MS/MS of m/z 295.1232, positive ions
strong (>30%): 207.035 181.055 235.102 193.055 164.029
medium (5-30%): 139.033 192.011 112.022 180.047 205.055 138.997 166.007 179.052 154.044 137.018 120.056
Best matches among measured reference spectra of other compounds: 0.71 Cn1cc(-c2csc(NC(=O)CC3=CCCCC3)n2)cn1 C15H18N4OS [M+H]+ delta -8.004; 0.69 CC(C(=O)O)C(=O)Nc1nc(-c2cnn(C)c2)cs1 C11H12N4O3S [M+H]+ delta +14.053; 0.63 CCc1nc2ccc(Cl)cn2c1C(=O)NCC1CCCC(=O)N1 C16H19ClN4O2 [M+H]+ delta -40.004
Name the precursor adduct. [M+H]+
Composition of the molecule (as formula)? C13H18N4O2S
Structure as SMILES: c1(-c2csc(NC(=O)C(CCC)OC)n2)cnn(C)c1
Instrument: Bruker timsTOF Pro 2
CE: 40 eV
CCS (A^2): 172.0
